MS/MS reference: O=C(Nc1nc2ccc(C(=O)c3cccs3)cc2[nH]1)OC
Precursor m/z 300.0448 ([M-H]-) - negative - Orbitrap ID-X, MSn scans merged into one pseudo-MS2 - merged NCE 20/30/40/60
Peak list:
big peaks:
268.0176 [C13H6N3O2S-]
mid-size peaks:
82.9959 [C4H3S-],156.0201 [C8H2N3O-],157.0279 [C8H3N3O-],158.0357 [C8H4N3O-],182.0355,300.0439 [C14H10N3O3S-]
small peaks:
240.0230 [C12H6N3OS-]
